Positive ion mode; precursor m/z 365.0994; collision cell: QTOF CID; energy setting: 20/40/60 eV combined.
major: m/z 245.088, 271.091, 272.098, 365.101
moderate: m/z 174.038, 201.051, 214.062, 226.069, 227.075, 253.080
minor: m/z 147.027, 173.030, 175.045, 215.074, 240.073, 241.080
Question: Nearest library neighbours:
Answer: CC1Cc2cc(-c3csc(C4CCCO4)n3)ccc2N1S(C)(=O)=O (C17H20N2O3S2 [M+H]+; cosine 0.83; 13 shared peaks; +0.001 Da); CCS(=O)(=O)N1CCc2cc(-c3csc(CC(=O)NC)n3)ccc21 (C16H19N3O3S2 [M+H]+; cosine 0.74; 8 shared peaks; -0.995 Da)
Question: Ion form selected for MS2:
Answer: [M+H]+
Question: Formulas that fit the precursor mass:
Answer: C17H20N2O3S2 (+1.6 ppm), C12H27Cl2N2O2PS (+3.7 ppm), C16H19ClF2O5 (+8.8 ppm), C15H22Cl2N2O4 (-9.7 ppm); 137 CHNOPSFCl formulas within 10 ppm
Question: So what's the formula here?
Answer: C17H20N2O3S2
Question: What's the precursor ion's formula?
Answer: C17H21N2O3S2+
Question: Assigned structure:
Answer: CCS(=O)(=O)N1CCc2cc(-c3csc(C4CCCO4)n3)ccc21
